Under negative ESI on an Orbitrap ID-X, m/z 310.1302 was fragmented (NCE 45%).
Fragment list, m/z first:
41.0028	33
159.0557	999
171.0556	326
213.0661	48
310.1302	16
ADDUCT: [M-H]-
PRECURSOR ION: C16H16N5O2-
FORMULA: C16H17N5O2
GROUPS: amide; benzene ring; pyrazole; pyrimidine
SMILES: Cn1cc(NC(=O)CCCc2nc(=O)c3ccccc3[nH]2)cn1
